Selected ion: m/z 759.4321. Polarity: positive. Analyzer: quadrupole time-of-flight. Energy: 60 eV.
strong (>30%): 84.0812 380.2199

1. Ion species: [2M+H]+
2. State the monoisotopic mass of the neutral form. 379.2121
3. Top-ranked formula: C20H25N7O
4. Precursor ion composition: C40H51N14O2+
5. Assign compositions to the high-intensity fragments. 380.2199 C20H26N7O+, 84.0812 C5H10N+
6. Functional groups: amide; tertiary amine; benzene ring; piperazine; pyrrolidine
7. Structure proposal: Cc1nnc2c3ccccc3c(N3CCN(C(=O)CN4CCCC4)CC3)nn12
